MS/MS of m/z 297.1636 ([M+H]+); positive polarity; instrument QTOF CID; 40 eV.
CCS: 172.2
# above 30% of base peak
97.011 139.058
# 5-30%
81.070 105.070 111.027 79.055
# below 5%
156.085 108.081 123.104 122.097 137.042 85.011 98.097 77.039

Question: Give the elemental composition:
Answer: C15H24N2O2S
Question: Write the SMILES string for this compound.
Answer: C(=O)(NCC(C)Cc1cccs1)NC1CCC(O)CC1
